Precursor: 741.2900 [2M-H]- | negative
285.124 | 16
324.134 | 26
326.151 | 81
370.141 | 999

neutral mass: 371.1481
formula: C19H21N3O5
smiles: Cc1nc(C)c(C(=O)Nc2cccc(C(=O)N3CCCCC3C(=O)O)c2)o1
name: 1-[3-(2,4-dimethyl-1,3-oxazole-5-amido)benzoyl]piperidine-2-carboxylic acid
instrument: Bruker timsTOF Pro 2
collision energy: 40 eV
ccs: 259.5
